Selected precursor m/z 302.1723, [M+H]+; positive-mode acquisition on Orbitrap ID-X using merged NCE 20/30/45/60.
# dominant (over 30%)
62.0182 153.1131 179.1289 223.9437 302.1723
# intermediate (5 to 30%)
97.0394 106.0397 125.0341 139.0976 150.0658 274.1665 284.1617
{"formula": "C14H19N7O", "smiles": "CC1CN(C(=O)c2cn(CC3CCC3)nn2)c2ncnn2C1"}
